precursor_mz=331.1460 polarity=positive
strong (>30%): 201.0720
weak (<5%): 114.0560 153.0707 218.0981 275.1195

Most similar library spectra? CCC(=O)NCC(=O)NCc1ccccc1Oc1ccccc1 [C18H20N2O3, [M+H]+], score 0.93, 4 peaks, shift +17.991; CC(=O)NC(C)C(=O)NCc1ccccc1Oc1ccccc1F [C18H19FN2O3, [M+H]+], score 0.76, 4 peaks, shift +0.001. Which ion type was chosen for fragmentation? [M+H]+. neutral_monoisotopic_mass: 330.1380. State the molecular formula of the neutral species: C18H19FN2O3. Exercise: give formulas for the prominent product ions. 275.1195 C15H16FN2O2+; 218.0981 C13H13FNO+; 201.0720 C13H10FO+. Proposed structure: CCC(=O)NCC(=O)NCc1ccccc1Oc1ccccc1F. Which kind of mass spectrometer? Bruker timsTOF Pro 2. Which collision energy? 20 eV. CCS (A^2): 173.2.
